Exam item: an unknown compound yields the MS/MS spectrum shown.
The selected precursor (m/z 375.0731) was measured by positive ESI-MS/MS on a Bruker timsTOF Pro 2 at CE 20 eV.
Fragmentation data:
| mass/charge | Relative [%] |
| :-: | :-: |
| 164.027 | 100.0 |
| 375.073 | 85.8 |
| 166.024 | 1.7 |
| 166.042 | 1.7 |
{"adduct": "[M+H]+", "neutral_mass": "374.0645", "precursor_ion": "C16H15ClF3N2O3+", "fragments": "164.027 C9H7ClN+", "formula": "C16H14ClF3N2O3", "rdbe": "9", "groups": "carboxylic acid; amide; benzene ring; indole; pyrrolidine; trifluoromethyl; aryl chloride", "smiles": "O=C(Cn1ccc2ccc(Cl)cc21)N1CCC(C(=O)O)(C(F)(F)F)C1"}
